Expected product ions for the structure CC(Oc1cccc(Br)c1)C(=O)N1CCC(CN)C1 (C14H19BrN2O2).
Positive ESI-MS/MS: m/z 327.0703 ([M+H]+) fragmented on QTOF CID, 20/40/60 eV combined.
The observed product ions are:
strong at m/z 327.071.
medium at m/z 120.058 / 156.126 / 82.066 / 83.073 / 198.976 / 154.949 / 84.081.
